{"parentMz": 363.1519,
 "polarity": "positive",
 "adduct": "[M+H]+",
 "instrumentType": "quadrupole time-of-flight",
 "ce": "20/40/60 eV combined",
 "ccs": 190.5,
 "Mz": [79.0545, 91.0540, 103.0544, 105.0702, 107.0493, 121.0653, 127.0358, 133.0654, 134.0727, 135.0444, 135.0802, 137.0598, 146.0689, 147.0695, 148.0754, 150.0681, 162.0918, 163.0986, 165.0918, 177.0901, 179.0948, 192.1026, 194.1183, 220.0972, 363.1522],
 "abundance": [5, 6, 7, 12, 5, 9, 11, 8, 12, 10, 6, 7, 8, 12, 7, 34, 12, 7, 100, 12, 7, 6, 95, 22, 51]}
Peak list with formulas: 220.0972 C12H14NO3+; 162.0918 C10H12NO+; 105.0702 C8H9+
How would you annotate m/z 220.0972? C12H14NO3+
Composition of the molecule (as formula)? C19H20F2N2O3
Give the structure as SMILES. COc1cc2c(cc1OC)CN(C(=O)NCc1cc(F)cc(F)c1)CC2
